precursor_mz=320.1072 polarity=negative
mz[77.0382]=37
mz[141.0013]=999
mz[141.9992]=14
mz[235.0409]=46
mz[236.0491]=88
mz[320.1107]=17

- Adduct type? [M-H]-
- Top-ranked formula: C15H19N3O3S
- Peak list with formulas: 236.0491 C10H10N3O2S-, 141.0013 C6H5O2S-, 77.0382 C6H5-
- Give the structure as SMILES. Cc1c(NS(=O)(=O)c2ccccc2)cnn1C1CCOCC1
- Which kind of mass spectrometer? Bruker timsTOF Pro 2
- Which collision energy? 40 eV
- Collision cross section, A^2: 187.3
